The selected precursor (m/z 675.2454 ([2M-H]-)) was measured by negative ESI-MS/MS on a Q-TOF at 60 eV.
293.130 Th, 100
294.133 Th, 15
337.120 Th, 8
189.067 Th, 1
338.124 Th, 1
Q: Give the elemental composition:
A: C19H18N2O4
Q: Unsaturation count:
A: 12
Q: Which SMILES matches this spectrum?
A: O=C1CC(c2ccccc2)N(C(=O)c2ccc(C(=O)O)cc2)CCN1
